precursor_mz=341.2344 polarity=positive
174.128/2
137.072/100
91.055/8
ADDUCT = [M+H]+
NEUTRAL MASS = 340.2263
FORMULA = C20H28N4O
PRECURSOR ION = C20H29N4O+
DIAGNOSTIC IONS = 91.055 = benzyl/tropylium
SMILES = CN(C(=O)c1c(C)nn(C)c1C)C1CCN(Cc2ccccc2)CC1
INSTRUMENT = Bruker timsTOF Pro 2
COLLISION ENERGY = 40 eV
CCS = 184.3
